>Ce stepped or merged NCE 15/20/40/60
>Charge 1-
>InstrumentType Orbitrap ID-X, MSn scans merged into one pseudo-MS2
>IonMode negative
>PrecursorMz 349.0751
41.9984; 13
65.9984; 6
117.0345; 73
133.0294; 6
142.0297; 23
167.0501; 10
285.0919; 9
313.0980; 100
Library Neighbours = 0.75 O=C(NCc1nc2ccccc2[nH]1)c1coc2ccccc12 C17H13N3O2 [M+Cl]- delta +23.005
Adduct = [M+Cl]-
Neutral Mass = 314.1055
Candidate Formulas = C20H14N2O2 (+0.5 ppm), C10H12F2N8O2 (+1.8 ppm), C10H23N2O5PS (-2.6 ppm), C10H20F2N4OS2 (+3.3 ppm); 28 CHNOPSFCl formulas within 5 ppm
Formula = C20H14N2O2
Precursor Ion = C20H14ClN2O2-
Fragments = 313.0980 C20H13N2O2-; 142.0297 C9H4NO-; 117.0345 C8H5O-; 41.9984 CNO-
Neutral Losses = ClH (hydrogen chloride) to 313.0980
Smiles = O=C(NN=Cc1cccc2ccccc12)c1cc2ccccc2o1
